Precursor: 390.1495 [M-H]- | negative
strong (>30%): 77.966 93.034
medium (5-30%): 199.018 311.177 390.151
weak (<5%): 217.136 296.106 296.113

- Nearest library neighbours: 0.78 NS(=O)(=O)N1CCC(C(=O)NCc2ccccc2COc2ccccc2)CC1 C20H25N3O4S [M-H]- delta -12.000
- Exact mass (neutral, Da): 391.1566
- Which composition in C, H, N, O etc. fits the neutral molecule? C19H25N3O4S
- Fragmentation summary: 199.018 C7H7N2O3S-, 93.034 C6H5O-, 77.966 NO2S-
- Identify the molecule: 2,4-dimethyl-5-[4-(phenoxymethyl)piperidine-1-carbonyl]-1H-pyrrole-3-sulfonamide
- Any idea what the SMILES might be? Cc1[nH]c(C(=O)N2CCC(COc3ccccc3)CC2)c(C)c1S(N)(=O)=O
- Which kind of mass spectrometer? Bruker timsTOF Pro 2
- Which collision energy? 40 eV
- Collision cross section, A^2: 205.7
